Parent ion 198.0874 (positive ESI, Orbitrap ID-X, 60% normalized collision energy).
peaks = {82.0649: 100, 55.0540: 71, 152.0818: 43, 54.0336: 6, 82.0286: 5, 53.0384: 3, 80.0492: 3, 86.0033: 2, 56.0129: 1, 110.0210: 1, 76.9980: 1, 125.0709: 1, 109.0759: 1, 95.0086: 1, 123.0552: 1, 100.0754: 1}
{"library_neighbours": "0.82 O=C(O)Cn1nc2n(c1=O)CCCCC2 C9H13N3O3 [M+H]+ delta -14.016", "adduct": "[M+H]+", "formula": "C8H11N3O3", "groups": "carboxylic acid", "smiles": "O=C(O)Cn1nc2n(c1=O)CCCC2"}
